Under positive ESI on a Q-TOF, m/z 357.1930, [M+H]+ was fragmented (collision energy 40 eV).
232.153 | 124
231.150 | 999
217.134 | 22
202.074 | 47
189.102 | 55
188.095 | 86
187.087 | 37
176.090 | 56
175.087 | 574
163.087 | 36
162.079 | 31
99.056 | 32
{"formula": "C19H24N4O3", "rdbe": "10", "smiles": "CCCCC(Nc1ccc2c(c1)NC(=O)CC2)C(=O)Nc1cc(C)on1"}
